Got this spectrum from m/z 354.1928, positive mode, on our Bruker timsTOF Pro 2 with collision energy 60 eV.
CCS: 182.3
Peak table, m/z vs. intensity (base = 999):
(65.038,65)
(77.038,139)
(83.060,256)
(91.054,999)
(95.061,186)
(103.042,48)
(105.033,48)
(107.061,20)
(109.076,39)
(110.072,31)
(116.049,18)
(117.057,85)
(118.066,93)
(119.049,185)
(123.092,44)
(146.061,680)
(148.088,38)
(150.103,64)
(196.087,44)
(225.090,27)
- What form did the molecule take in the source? [M+H]+
- Determine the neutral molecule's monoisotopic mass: 353.1852
- Deduce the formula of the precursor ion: C19H24N5O2+
- Assign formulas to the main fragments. 146.061 C9H8NO+; 91.054 C7H7+; 83.060 C4H7N2+
- Determine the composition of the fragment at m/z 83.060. C4H7N2+
- What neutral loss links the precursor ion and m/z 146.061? C10H16N4O
- Any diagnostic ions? 91.054 = benzyl/tropylium; 77.038 = phenyl
- Determine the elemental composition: C19H23N5O2
- How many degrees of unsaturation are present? 11
- Which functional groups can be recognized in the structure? lactam; methoxy; secondary amine; nitrile; benzene ring; imidazole
- Output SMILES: COc1ccc(CNC2CCC(=O)N(C)C2c2nccn2C)cc1C#N
- What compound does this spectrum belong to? 2-methoxy-5-({[(2R,3R)-1-methyl-2-(1-methyl-1H-imidazol-2-yl)-6-oxopiperidin-3-yl]amino}methyl)benzonitrile
